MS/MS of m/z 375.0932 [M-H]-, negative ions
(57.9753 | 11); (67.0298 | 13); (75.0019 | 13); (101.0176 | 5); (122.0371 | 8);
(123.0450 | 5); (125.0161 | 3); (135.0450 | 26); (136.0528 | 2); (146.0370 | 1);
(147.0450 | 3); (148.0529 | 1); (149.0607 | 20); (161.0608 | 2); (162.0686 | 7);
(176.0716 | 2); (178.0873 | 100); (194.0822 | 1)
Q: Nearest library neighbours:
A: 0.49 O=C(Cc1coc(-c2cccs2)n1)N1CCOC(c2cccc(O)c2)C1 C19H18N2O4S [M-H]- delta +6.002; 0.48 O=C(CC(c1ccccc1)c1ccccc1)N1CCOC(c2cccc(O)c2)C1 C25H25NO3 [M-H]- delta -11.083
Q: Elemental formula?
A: C19H21ClN2O2S
Q: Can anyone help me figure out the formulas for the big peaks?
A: 178.0873 C10H12NO2-; 149.0607 C9H9O2-; 135.0450 C8H7O2-
Q: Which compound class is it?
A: Benzazepines
Q: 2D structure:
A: Oc1cc2c(cc1O)CN(C(=S)NCCc1ccc(Cl)cc1)CCC2
Q: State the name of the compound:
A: TO0A0464
Q: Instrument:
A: Orbitrap ID-X
Q: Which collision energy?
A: NCE 60%
